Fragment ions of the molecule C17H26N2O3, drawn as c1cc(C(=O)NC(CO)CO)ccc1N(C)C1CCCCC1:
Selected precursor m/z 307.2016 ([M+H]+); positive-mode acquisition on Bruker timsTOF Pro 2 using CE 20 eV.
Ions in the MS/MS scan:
mz 108.0813 intensity 8
mz 134.0606 intensity 80
mz 190.1597 intensity 4
mz 207.1134 intensity 4
mz 216.1388 intensity 17
mz 225.1240 intensity 100
mz 307.2020 intensity 71
